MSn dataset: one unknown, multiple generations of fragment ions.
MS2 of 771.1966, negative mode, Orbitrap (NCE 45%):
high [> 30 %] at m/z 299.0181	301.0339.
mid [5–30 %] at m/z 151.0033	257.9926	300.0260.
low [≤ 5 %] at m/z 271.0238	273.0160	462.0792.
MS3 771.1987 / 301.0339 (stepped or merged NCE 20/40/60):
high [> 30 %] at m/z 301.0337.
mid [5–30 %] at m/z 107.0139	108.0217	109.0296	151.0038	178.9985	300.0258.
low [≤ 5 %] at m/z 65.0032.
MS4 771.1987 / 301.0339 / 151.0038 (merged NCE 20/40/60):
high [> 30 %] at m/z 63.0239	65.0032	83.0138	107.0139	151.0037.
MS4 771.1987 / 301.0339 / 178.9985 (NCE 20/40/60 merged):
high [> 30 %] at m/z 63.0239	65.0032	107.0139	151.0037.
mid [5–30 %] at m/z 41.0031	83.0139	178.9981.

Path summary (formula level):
C33H39O21-, minus C18H30O14 gives C15H9O7-
{"adduct": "[M-H]-", "formula": "C33H40O21", "class": "Flavonoid glycosides", "smiles": "CC1OC(Oc2c(-c3ccc(O)c(O)c3)oc3cc(OC4OC(CO)C(O)C(O)C4O)cc(O)c3c2=O)C(O)C(O)C1OC1OC(CO)C(O)C(O)C1O"}
